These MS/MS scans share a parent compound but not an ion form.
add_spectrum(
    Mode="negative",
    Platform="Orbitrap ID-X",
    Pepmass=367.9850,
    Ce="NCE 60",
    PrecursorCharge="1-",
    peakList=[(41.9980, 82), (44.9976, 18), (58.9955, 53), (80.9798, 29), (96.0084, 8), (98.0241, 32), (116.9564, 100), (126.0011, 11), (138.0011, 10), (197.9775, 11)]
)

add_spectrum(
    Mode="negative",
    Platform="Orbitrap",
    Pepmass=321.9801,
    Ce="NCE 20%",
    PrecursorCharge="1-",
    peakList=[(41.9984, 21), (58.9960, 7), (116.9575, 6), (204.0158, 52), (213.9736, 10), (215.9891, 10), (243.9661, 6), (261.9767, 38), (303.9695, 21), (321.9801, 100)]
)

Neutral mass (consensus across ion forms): 322.9868 from 367.9850 as [M+HCOO]-; 322.9874 from 321.9801 as [M-H]-
Formula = C11H14ClNO2S3
Fragments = from the [M+HCOO]- precursor, 116.9564 C4H2ClS-, 98.0241 C4H4NO2-, 80.9798 C4HS-, 58.9955 C2H3S-, 41.9980 CNO-
Smiles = O=C(NCC1(O)CSCCSC1)c1ccc(Cl)s1
